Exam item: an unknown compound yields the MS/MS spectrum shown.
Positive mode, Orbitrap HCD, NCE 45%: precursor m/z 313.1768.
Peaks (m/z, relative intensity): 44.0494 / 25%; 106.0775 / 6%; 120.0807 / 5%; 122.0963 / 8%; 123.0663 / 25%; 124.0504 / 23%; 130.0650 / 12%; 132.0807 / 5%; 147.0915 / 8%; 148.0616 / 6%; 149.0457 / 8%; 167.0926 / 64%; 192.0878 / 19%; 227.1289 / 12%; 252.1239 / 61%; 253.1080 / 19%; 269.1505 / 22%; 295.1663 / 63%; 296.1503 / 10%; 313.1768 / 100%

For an [M+H]+ ion, the uncharged species has mass 313.1768 - 1.0073 = 312.1695 Da.
How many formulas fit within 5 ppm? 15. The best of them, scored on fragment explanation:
C12H25FN2O6 -0.5 ppm, 53%
C16H20N6O -1.1 ppm, 100%
C11H20F4N6 +3.1 ppm, 33%
C13H29FN2OS2 -3.2 ppm, 29%
C13H21FN6O2 -4.7 ppm, 54%
For C16H20N6O, m/z 252.1239 corresponds to C14H14N5+; C13H21FN6O2 offers no such fragment.
The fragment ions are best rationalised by C16H20N6O (delta -1.1 ppm, RDBE 10).
Taking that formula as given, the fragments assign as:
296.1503 C16H18N5O+, loss of ammonia (H3N)
295.1663 C16H19N6+, loss of water (H2O)
269.1505 C14H17N6+, loss of C2H4O
252.1239 C14H14N5+, loss of C2H7NO
192.0878 C8H10N5O+, loss of C8H11N
148.0616 C6H6N5+, loss of C10H15NO
122.0963 C8H12N+, loss of C8H9N5O
106.0775 C8H10+, loss of C8H11N6O
44.0494 C2H6N+, loss of C14H15N5O
These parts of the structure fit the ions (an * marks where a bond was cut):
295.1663 *CCNc1nc(Nc2cc(C)cc(C)c2)nc2c1cnn2C
269.1505 *Nc1nc(Nc2cc(C)cc(C)c2)nc2c1cnn2C
252.1239 *c1nc(Nc2cc(C)cc(C)c2)nc2c1cnn2C
192.0878 *c1nc(NCCO)c2cnn(C)c2n1
The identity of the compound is Cc1cc(C)cc(Nc2nc(NCCO)c3cnn(C)c3n2)c1, formula C16H20N6O.
